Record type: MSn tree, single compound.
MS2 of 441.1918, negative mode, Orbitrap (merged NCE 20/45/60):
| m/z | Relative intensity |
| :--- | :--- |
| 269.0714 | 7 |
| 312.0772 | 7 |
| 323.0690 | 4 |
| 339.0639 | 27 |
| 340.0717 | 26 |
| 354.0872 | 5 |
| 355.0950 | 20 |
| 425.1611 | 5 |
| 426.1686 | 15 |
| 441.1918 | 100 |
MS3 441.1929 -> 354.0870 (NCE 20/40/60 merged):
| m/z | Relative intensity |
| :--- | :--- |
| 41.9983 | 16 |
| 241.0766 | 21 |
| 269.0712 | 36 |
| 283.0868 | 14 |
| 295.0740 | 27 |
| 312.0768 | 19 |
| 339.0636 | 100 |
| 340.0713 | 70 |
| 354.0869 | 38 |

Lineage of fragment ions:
C26H25N4O3- -(C5H13N)-> C21H12N3O3-
1. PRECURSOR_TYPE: [M-H]-
2. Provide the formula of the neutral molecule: C26H26N4O3
3. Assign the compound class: N-alkylindoles
4. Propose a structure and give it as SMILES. c1(OC)ccc2c(c1)c(C1=C(c3c[nH]c4ccccc34)C(=O)NC1=O)cn2CCCN(C)C
